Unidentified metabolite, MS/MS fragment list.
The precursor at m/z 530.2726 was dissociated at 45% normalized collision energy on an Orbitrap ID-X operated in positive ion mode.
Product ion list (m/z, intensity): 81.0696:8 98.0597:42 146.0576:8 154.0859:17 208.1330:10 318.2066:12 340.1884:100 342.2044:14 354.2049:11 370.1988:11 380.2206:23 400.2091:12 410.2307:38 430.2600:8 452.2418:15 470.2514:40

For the [M+Na]+ case the neutral comes to 530.2726 - 22.9892 = 507.2834 Da.
Of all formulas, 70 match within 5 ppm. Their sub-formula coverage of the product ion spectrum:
C27H41NO8 +0.3 ppm, 100%
C22H46N5O2PS2 +0.6 ppm, 100%
C28H45NO3S2 -1.4 ppm, 97%
C28H37N5O4 -2.3 ppm, 100%
C26H36F3N5O2 +2.5 ppm, 94%
Fragment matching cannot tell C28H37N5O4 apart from C27H41NO8; the correct formula is C27H41NO8 (+0.3 ppm, RDBE 8).
Sub-formulas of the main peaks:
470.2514 C25H37NNaO6+, loss of acetic acid (C2H4O2)
452.2418 C25H35NNaO5+, loss of C2H6O3
410.2307 C23H33NNaO4+, loss of C4H8O4
380.2206 C22H31NNaO3+, loss of C5H10O5
340.1884 C19H27NNaO3+, loss of C8H14O5
154.0859 C8H12NO2+, loss of C19H29NaO6
98.0597 C5H8NO+, loss of C22H33NaO7
Structural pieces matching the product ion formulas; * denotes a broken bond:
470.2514 *C(C)C=CC(=O)NC1CC(C)C(CC=C(C)C=CC2OC(C)(O)CC3(CO3)C2O)OC1C
154.0859 *C(=O)NC1CC(C)C(*)OC1C
98.0597 *NC(=O)C=CC(*)C
Pretty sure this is CC(=O)OC(C)C=CC(=O)NC1CC(C)C(CC=C(C)C=CC2OC(C)(O)CC3(CO3)C2O)OC1C - formula checks out as C27H41NO8.
npclassifier: Fatty acids > Fatty amides
Name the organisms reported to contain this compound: Burkholderia thailandensis
